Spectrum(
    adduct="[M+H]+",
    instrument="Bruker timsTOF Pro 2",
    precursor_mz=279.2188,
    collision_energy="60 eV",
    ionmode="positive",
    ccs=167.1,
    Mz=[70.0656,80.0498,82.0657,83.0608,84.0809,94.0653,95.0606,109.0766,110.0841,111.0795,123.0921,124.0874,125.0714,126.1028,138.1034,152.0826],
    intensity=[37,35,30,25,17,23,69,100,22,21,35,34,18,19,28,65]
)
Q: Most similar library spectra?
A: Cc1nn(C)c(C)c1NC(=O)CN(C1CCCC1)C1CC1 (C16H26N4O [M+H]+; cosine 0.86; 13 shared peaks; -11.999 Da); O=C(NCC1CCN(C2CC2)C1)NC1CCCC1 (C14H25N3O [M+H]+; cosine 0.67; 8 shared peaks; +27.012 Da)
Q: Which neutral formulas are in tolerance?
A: C13H31N2O2P (-2.8 ppm), C15H26N4O (+3.1 ppm), C14H30O5 (+7.9 ppm), C12H30N4OS (-9.0 ppm); 7 CHNOPSFCl formulas within 10 ppm
Q: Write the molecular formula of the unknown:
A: C15H26N4O
Q: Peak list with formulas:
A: 152.0826 C7H10N3O+, 124.0874 C6H10N3+, 123.0921 C7H11N2+, 109.0766 C6H9N2+, 95.0606 C5H7N2+, 82.0657 C5H8N+, 80.0498 C5H6N+, 70.0656 C4H8N+
Q: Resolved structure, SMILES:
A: Cc1nn(C)c(C)c1NC(=O)CN(CC(C)C)C1CC1
